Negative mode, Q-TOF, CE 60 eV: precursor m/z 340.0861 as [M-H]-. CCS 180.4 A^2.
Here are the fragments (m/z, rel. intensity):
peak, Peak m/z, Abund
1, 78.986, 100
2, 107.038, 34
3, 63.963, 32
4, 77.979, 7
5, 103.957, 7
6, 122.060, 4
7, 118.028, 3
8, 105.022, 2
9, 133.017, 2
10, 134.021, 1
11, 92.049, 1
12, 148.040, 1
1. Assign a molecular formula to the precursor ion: C15H18NO6S-
2. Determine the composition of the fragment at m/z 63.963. O2S-
3. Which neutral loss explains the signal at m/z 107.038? C9H13O5S
4. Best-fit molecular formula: C15H19NO6S
5. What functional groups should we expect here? carboxylic acid, amide, sulfone, methoxy, benzene ring
6. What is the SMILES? COc1cc(NC(=O)CS(=O)(=O)C2CCCC2)ccc1C(=O)O
